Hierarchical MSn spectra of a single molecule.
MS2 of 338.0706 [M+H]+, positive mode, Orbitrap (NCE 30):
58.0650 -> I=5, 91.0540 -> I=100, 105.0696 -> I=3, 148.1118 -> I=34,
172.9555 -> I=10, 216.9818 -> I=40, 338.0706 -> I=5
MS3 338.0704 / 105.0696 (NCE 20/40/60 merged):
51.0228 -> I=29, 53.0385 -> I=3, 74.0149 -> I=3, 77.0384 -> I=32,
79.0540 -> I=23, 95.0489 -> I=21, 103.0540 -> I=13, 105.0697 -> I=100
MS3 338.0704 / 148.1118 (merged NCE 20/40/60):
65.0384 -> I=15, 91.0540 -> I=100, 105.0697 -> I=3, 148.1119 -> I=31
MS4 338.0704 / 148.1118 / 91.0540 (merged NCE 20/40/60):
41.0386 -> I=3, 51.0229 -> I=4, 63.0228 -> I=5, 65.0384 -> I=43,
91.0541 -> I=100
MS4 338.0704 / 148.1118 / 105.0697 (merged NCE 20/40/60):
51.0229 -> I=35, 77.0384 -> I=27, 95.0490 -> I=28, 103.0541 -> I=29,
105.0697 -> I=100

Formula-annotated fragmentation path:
C17H18Cl2NO2+, minus C9H9Cl2NO2 gives C8H9+
C17H18Cl2NO2+, minus C7H4Cl2O2 gives C10H14N+, minus C3H7N gives C7H7+
C17H18Cl2NO2+, minus C7H4Cl2O2 gives C10H14N+, minus C2H5N gives C8H9+
Formula: C17H17Cl2NO2
Smiles: CN(CCOC(=O)c1ccc(Cl)cc1Cl)Cc1ccccc1
Name: 2-[benzyl(methyl)amino]ethyl 2,4-dichlorobenzoate
